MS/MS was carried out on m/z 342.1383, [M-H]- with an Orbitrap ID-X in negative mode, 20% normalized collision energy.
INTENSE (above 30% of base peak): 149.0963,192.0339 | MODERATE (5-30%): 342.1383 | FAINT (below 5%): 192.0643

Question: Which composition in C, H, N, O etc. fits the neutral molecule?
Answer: C17H21N5OS
Question: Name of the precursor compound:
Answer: 8-({2-[5-methyl-2-(propan-2-yl)phenoxy]ethyl}sulfanyl)-9H-purin-6-amine
Question: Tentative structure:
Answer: Cc1ccc(C(C)C)c(OCCSc2nc3ncnc(N)c3[nH]2)c1
